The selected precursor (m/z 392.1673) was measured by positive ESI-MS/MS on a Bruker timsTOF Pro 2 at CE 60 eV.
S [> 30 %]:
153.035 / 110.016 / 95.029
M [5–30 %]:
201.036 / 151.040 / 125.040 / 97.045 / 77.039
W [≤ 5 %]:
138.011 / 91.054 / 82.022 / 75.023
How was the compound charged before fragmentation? [M+H]+
Give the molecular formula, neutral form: C21H23F2NO4
Identify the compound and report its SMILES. C1CC(CNC(=O)c2ccc(OC)cc2OC(F)F)(c2ccccc2)CCO1
